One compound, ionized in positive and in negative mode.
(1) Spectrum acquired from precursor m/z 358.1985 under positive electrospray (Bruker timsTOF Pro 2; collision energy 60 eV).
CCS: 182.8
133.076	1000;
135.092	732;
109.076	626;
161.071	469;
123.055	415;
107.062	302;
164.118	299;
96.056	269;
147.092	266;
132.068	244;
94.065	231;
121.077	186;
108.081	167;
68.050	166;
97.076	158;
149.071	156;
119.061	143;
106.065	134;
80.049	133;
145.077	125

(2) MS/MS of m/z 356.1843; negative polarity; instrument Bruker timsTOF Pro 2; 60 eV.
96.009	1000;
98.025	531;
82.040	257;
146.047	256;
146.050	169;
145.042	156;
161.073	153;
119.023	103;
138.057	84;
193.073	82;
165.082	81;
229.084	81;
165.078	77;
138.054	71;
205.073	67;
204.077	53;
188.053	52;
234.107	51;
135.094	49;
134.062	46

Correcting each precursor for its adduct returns 357.1912 from 358.1985 as [M+H]+; 357.1916 from 356.1843 as [M-H]-.
- What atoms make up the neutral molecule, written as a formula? C17H23N7O2
- Which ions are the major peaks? from the [M-H]- precursor, 161.073 C9H9N2O-, 146.050 C8H6N2O-, 145.042 C8H5N2O-, 98.025 C4H4NO2-, 96.009 C4H2NO2-
- Connectivity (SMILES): Cc1c(C2C(C(=O)NCc3cnnn3C)CC(=O)N2C2CC2)cnn1C
